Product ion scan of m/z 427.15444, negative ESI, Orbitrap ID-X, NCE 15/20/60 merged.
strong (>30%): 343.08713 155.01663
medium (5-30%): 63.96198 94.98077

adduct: [M+Cl]-
formula: C22H24N4O3
rdbe: 13
smiles: CN(Cc1ccc(C(=O)NC2CC2)cc1)C(=O)c1cccc(N2CCNC2=O)c1
